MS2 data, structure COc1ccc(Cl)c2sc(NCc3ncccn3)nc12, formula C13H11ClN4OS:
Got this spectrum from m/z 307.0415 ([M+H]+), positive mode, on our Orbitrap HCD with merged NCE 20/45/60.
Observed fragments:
- strong [over 30%]: 307.0414
- medium [5 to 30%]: 184.9930 / 185.9771 / 212.9881 / 292.0181 / 108.0552 / 274.9914 / 187.9928
